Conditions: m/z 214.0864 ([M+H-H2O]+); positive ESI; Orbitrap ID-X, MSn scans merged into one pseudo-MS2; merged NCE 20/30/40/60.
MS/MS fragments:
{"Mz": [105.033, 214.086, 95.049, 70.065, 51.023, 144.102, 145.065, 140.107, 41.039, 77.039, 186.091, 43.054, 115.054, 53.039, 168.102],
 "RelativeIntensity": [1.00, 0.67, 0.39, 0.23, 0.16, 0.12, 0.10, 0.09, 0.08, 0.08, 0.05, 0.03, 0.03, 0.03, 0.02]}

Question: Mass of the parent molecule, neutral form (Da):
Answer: 231.0895
Question: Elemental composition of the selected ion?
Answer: C13H12NO2+
Question: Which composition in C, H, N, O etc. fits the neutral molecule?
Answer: C13H13NO3
Question: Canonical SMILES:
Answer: C(=O)(O)C12CC(CN1C(=O)c1ccccc1)C2
